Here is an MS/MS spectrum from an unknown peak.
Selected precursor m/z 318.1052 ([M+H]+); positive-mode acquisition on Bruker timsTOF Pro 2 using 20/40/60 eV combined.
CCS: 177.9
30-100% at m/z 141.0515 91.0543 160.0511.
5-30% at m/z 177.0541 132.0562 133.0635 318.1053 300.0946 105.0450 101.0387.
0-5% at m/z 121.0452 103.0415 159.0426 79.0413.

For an [M+H]+ ion, the uncharged species has mass 318.1052 - 1.0073 = 317.0979 Da.
Accurate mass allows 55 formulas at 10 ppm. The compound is C16H13F2N3O2 (+1.1 ppm, 11 rings plus double bonds).
Product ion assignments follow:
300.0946 C16H12F2N3O+, loss of water (H2O)
177.0541 C8H7N3O2+, loss of C8H7F2
160.0511 C8H6N3O+, loss of C8H8F2O
141.0515 C8H7F2+, loss of C8H7N3O2
132.0562 C7H6N3+, loss of C9H8F2O2
101.0387 C8H5+, loss of C8H9F2N3O2
91.0543 C7H7+, loss of C9H7F2N3O2; benzyl/tropylium
Substructures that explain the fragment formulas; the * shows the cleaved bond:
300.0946 *C(=O)c1n[nH]c2ccc(NCc3ccc(C(F)F)cc3)cc12
177.0541 *Nc1ccc2[nH]nc(C(=O)O)c2c1
160.0511 *Nc1ccc2[nH]nc(C(*)=O)c2c1
141.0515 *Cc1ccc(C(F)F)cc1
Spectrum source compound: O=C(O)c1n[nH]c2ccc(NCc3ccc(C(F)F)cc3)cc12, C16H13F2N3O2.
